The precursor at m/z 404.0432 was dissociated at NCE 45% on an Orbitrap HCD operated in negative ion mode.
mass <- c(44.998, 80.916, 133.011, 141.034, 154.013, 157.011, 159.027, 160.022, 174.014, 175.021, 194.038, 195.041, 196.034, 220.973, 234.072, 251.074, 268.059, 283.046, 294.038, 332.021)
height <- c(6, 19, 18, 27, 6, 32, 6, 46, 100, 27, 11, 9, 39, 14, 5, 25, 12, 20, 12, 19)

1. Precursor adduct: [M-H]-
2. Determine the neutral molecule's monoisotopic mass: 405.0505
3. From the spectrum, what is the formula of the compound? C19H16FNO4S2
4. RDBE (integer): 12
5. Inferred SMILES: CCOC(=O)c1scc(-c2ccccc2)c1S(=O)(=O)Nc1ccccc1F
6. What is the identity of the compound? ethyl 3-[(2-fluorophenyl)sulfamoyl]-4-phenylthiophene-2-carboxylate
